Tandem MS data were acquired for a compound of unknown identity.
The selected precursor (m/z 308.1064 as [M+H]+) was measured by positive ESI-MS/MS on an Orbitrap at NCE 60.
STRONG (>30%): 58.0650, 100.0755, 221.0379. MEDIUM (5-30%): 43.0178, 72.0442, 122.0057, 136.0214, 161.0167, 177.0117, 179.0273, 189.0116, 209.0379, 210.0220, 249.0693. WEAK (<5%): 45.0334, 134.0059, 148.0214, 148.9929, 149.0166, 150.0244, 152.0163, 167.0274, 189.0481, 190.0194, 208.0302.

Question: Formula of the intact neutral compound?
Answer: C14H17N3O3S
Question: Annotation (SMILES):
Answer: COC(=O)c1cnc(NCCCNC(C)=O)c2ccsc12
